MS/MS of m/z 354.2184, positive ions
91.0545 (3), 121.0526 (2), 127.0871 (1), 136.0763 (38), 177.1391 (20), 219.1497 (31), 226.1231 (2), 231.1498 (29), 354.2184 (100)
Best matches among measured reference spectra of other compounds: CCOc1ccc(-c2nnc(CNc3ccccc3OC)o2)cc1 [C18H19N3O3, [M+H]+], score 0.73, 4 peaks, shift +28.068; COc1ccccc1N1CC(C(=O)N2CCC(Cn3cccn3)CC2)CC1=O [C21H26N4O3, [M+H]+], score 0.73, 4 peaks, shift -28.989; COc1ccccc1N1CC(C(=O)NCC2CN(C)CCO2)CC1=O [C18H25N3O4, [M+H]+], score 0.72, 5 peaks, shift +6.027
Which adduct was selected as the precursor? [M+H]+
Neutral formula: C21H27N3O2
Give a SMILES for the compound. COc1ccccc1NCCC(=O)N1CCN(Cc2ccccc2)CC1
Instrument: Bruker timsTOF Pro 2
Energy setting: 20 eV
CCS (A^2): 196.2
